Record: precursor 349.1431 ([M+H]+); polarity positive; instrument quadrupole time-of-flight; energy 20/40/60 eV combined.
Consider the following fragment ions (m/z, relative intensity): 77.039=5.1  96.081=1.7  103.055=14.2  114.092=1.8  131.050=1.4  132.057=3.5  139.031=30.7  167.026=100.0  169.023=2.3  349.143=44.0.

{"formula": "C17H21ClN4O2", "smiles": "OC1(Cn2ccnn2)CCCN(Cc2cc(Cl)cc3c2OCC3)C1"}
